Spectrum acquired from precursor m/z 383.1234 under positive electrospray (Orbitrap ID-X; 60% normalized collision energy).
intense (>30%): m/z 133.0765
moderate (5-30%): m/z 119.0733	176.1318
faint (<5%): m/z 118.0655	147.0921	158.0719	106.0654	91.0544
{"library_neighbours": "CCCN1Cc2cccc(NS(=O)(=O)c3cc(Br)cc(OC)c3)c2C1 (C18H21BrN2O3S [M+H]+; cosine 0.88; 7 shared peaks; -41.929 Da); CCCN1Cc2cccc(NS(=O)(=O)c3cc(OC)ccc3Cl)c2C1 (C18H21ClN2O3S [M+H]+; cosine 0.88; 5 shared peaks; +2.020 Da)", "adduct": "[M+H]+", "formula": "C18H20F2N2O3S", "precursor_ion": "C18H21F2N2O3S+", "fragments": "133.0765 C8H9N2+, 119.0733 C8H9N+, 118.0655 C8H8N+", "smiles": "c1(S(=O)(=O)Nc2cccc3c2CN(CCC)C3)ccccc1OC(F)F"}
